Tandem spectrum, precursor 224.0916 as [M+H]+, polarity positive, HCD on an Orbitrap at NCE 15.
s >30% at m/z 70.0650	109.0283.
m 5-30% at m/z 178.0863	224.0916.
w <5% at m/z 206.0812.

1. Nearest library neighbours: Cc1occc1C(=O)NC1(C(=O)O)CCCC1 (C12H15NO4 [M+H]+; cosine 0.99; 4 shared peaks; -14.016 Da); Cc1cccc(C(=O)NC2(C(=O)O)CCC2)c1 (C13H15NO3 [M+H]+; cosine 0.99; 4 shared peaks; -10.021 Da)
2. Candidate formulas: C9H15F2NOS (+0.4 ppm), C11H13NO4 (-0.6 ppm), C6H14ClN5O2 (+3.2 ppm)
3. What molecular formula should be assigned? C11H13NO4
4. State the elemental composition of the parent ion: C11H14NO4+
5. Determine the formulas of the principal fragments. 206.0812 C11H12NO3+; 178.0863 C10H12NO2+; 109.0283 C6H5O2+; 70.0650 C4H8N+
6. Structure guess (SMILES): Cc1occc1C(=O)NC1(C(=O)O)CCC1
